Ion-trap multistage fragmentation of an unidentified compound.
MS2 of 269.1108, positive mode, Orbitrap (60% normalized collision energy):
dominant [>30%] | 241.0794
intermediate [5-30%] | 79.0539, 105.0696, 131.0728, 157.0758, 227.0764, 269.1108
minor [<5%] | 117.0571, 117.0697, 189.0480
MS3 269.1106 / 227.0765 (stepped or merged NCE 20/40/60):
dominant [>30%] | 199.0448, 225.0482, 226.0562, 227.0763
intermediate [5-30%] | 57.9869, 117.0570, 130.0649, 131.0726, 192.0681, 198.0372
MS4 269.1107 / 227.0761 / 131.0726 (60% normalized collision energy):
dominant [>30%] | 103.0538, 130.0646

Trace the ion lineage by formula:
C16H17N2S+, minus C2H4N gives C14H13NS+
Adduct	[M+H]+
Formula	C16H16N2S
Class	Imidazoles
Smiles	n12cc(-c3ccc(C)cc3)nc1sc1c2CCCC1
Name	Pifithrin-Beta
